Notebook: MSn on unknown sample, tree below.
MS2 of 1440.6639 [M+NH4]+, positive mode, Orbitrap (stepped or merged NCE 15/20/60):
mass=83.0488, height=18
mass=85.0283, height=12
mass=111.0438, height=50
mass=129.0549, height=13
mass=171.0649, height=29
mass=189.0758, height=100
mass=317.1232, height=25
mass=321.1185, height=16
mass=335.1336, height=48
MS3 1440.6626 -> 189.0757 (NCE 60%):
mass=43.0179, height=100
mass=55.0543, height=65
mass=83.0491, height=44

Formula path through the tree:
C66H106NO33+ -(C58H93NO28)-> C8H13O5+
1. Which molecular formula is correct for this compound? C66H102O33
2. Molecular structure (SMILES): CC(=O)OC1C(C)OC(OC(=O)C23CCC(C)(C)CC2C2=CCC4C5(C)CCC(OC6OC(C(=O)O)C(O)C(O)C6OC6OC(CO)C(O)C(O)C6O)C(C)(C=O)C5CCC4(C)C2(C)CC3O)C(OC2OC(C)C(OC3OCC(O)C(O)C3O)C(O)C2O)C1OC1OC(CO)C(O)C1O
3. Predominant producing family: Caryophyllaceae
